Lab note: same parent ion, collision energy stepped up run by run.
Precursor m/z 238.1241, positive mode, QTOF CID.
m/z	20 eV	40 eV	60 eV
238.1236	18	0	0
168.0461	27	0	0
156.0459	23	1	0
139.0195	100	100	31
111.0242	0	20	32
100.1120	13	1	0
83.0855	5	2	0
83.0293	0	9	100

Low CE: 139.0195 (C7H4FO2+) most intense. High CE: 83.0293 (C5H4F+) most intense.
Precursor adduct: [M+H-H2O]+. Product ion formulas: 168.0461 C8H7FNO2+; 156.0459 C7H7FNO2+; 139.0195 C7H4FO2+; 111.0242 C6H4FO+; 100.1120 C6H14N+; 83.0293 C5H4F+. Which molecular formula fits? C13H18FNO3. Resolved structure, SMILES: CC(C)C(C)(O)CNC(=O)c1cc(F)ccc1O.
